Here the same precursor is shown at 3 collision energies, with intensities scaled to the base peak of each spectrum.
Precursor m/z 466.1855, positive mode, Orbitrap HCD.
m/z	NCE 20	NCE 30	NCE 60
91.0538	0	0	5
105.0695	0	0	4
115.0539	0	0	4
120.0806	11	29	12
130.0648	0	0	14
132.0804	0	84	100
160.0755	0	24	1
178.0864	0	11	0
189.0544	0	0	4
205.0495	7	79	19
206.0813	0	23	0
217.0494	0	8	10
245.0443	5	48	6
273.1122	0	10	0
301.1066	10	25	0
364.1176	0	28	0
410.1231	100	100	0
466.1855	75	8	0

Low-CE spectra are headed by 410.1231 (C22H20NO7+); high-CE spectra are headed by 132.0804 (C9H10N+).
{"adduct": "[M+H]+", "fragments": "410.1231 C22H20NO7+, 364.1176 C21H18NO5+, 301.1066 C17H17O5+, 273.1122 C16H17O4+, 245.0443 C13H9O5+, 217.0494 C12H9O4+, 206.0813 C11H12NO3+, 205.0495 C11H9O4+", "formula": "C26H27NO7", "class": "Organic acids and derivatives > Carboxylic acids and derivatives", "smiles": "Cc1cc(=O)oc2c3c(cc(OCC(=O)NC(Cc4ccccc4)C(=O)O)c12)OC(C)(C)CC3"}
